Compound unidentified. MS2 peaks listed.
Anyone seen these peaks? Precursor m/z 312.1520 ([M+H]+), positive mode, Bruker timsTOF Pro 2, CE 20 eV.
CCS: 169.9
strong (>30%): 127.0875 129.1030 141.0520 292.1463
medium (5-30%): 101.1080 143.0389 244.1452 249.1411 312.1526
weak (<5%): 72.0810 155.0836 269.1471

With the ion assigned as [M+H]+, the free molecule has mass 312.1520 - 1.0073 = 311.1447.
Accurate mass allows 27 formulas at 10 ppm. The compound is C15H19F2N3O2 (+0.6 ppm, 7 rings plus double bonds).
Interpreting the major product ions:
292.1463 C15H19FN3O2+, loss of hydrogen fluoride (FH)
269.1471 C14H19F2N2O+, loss of isocyanic acid (CHNO)
141.0520 C8H7F2+, loss of C7H13N3O2
129.1030 C6H13N2O+, loss of C9H7F2NO
127.0875 C6H11N2O+, loss of C9H9F2NO
101.1080 C5H13N2+, loss of C10H7F2NO2
72.0810 C4H10N+, loss of C11H10F2N2O2
Fragment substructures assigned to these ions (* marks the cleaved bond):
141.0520 *Cc1ccc(C(F)F)cc1
129.1030 *N1CC(=O)N(C)C(C)C1
127.0875 *N1CC(=O)N(C)C(C)C1
72.0810 *CC(C)N(*)C
Result: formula C15H19F2N3O2, SMILES CC1CN(C(=O)NCc2ccc(C(F)F)cc2)CC(=O)N1C
